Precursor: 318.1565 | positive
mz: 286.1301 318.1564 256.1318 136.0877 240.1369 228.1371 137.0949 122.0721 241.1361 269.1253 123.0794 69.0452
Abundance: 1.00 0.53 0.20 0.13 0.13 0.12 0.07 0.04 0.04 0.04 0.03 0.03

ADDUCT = [M+H]+
CANDIDATE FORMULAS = C15H19N5O3 (+1.4 ppm), C15H27NO2S2 (+2.8 ppm), C15H22ClF2N3 (+6.9 ppm), C10H25FN3O5P (-7.4 ppm); 31 CHNOPSFCl formulas within 10 ppm
FORMULA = C15H19N5O3
FRAGMENTS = 286.1301 C14H16N5O2+; 269.1253 C14H15N5O+; 256.1318 C14H16N4O+; 136.0877 C7H10N3+; 122.0721 C6H8N3+
SMILES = COCc1nc2n(n1)CC(Nc1ccc([N+](=O)[O-])c(C)c1)CC2
INSTRUMENT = Bruker timsTOF Pro 2
COLLISION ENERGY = 20 eV
CCS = 183.4
